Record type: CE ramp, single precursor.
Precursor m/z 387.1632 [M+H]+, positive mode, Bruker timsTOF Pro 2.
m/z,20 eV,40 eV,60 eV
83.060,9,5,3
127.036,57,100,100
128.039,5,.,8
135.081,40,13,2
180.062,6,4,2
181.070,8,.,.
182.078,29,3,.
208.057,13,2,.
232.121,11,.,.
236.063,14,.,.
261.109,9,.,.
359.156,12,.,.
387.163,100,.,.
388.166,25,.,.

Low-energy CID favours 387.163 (C20H21F2N4O2+), whereas high-energy CID favours 127.036 (C7H5F2+).
FRAGMENTS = 236.063 C11H8F2N3O+, 135.081 C9H11O+, 127.036 C7H5F2+
FORMULA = C20H20F2N4O2
SMILES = COc1cccc(CCNC(=O)c2nnn(Cc3ccc(F)cc3F)c2C)c1
